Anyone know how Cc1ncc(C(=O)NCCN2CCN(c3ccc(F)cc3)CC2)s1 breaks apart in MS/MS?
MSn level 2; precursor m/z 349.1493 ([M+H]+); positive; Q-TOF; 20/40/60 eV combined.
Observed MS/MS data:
169.0437; 100% C7H9N2OS+
349.1497; 62% C17H22FN4OS+
126.0012; 57% C5H4NOS+
98.0060; 51% C4H4NS+
171.0404; 6%
181.1140; 5% C10H14FN2+
127.9970; 3%
